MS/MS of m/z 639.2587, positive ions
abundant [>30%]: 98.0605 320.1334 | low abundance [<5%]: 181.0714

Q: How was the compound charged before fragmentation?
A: [2M+H]+
Q: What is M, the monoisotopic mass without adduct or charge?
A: 319.1256
Q: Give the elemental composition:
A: C12H16F3N5O2
Q: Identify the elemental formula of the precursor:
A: C24H33F6N10O4+
Q: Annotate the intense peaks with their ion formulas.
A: 320.1334 C12H17F3N5O2+; 98.0605 C5H8NO+
Q: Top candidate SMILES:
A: n1cncn1C(CNC(=O)CC1CCC(=O)N1C)C(F)(F)F
Q: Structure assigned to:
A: 2-(1-methyl-5-oxopyrrolidin-2-yl)-N-[3,3,3-trifluoro-2-(1H-1,2,4-triazol-1-yl)propyl]acetamide
Q: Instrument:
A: Bruker timsTOF Pro 2
Q: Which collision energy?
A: 60 eV
Q: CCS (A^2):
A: 226.3
